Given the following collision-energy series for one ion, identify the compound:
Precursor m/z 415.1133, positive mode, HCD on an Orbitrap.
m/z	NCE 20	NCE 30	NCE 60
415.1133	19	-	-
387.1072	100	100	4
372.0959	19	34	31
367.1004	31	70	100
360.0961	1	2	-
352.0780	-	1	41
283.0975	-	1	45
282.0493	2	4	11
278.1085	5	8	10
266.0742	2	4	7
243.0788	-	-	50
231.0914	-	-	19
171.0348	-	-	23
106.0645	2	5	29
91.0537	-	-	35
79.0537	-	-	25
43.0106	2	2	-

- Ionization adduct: [M+H]+
- Can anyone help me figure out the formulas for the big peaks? 243.0788 C11H8FN6+, 171.0348 C10H4FN2+, 91.0537 C7H7+, 79.0537 C6H7+
- From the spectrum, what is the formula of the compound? C22H15FN6S
- Propose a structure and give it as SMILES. c1(F)ccccc1-c1nc(-c2cccs2)ncc1-c1nnnn1-c1ccc(C)cc1
